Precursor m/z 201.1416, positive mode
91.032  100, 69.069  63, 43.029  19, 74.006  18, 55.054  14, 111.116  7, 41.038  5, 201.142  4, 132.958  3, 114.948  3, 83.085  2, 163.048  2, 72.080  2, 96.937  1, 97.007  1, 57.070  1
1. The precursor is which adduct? [M+H]+
2. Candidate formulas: C10H20N2S (-2.0 ppm)
3. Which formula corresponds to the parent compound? C10H20N2S
4. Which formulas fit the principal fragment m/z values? 91.032 C2H7N2S+, 74.006 C2H4NS+, 69.069 C5H9+, 55.054 C4H7+, 43.029 CH3N2+
5. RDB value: 2
6. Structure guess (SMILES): CSC1=NC(C)(C)CCC(C)(C)N1
7. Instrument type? Orbitrap ID-X
8. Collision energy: 45% (normalized)
